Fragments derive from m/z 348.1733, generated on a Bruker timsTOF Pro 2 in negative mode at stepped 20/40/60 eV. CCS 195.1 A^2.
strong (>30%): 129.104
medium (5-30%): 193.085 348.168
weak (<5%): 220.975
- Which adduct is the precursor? [M-H]-
- Possible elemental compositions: C18H24FN3O3 (+1.2 ppm), C13H25ClFN7O (+3.6 ppm), C16H23F4N3O (+8.2 ppm); 38 CHNOPSFCl formulas within 10 ppm
- Neutral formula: C18H24FN3O3
- Main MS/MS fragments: 129.104 C6H13N2O-
- From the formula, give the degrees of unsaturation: 8
- Propose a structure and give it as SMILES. CCNC(=O)CN(CC)C(=O)NC(C)c1oc2ccc(F)cc2c1C
